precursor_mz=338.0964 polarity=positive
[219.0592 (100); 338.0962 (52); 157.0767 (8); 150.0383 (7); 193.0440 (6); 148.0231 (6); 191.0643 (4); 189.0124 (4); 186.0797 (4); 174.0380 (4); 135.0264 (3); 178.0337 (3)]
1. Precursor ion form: [M+H]+
2. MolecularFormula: C18H15N3O2S
3. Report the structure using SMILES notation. Cc1ccc(-c2ccc(=O)n(CCOc3ccc(C#N)cc3)n2)s1
4. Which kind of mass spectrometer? Bruker timsTOF Pro 2
5. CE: stepped 20/40/60 eV
6. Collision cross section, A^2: 186.7
